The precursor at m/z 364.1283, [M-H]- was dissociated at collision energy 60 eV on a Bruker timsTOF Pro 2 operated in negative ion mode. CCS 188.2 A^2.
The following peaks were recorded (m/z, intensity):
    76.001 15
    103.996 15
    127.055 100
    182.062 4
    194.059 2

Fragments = 127.055 C10H7-, 103.996 C3F2NO-, 76.001 C2F2N-
Formula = C18H18F3N3O2
Groups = amide; urea; benzene ring; piperazine; trifluoromethyl
Smiles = O=C(NCC(F)(F)F)N1CCN(C(=O)c2cccc3ccccc23)CC1
